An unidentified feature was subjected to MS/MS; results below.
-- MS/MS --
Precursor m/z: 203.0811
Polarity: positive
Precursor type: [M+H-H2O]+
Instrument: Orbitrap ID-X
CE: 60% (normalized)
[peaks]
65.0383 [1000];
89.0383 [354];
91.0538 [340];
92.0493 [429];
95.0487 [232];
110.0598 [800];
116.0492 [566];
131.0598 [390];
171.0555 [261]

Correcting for [M+H-H2O]+, the parent compound comes out at 203.0811 + 17.0033 = 220.0844 Da.
With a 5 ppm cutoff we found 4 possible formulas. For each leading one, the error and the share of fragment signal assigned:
C11H12N2O3 -1.8 ppm, 100%
C6H13ClN6O +2.1 ppm, 33%
C6H12F4N2O2 +4.1 ppm, 0%
Second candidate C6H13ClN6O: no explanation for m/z 110.0598. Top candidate C11H12N2O3: C6H8NO+.
The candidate C11H12N2O3 wins on explained fragment intensity; error -1.8 ppm, RDBE 7.
Breaking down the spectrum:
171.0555 C10H7N2O+, loss of CH4O
131.0598 C8H7N2+, loss of C3H4O2
116.0492 C8H6N+, loss of C3H5NO2
110.0598 C6H8NO+, loss of C5H3NO
92.0493 C6H6N+, loss of C5H5NO2
Pretty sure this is O=C(O)C1CC(=O)N(Cc2ccccn2)C1 - formula checks out as C11H12N2O3.
Stereochemistry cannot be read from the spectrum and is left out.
